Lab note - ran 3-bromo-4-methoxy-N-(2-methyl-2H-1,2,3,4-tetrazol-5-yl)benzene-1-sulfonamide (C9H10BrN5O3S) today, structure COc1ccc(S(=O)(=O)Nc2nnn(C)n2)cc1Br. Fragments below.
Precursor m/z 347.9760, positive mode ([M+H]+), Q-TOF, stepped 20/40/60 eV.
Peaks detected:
232.9272 100
347.9764 73
185.9679 32
170.9449 14
154.9497 14
169.9367 11
184.9602 11
200.9551 10
142.9499 10
248.9222 9
78.0478 6
162.0083 6
204.9312 4
107.0134 3
186.9754 3
99.0554 3
76.0316 2
Ion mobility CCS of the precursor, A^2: 168.0
